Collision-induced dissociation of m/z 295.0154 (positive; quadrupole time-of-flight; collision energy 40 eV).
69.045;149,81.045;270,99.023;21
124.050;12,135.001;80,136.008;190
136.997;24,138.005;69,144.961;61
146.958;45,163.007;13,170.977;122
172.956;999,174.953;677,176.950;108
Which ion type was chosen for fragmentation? [M+H]+
Formula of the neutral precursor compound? C12H8Cl2N4O
Major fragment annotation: 144.961 C6H3Cl2+, 81.045 C4H5N2+, 69.045 C3H5N2+
How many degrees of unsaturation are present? 10
Give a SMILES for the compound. n1ccn(Cc2nnc(-c3ccc(Cl)cc3Cl)o2)c1
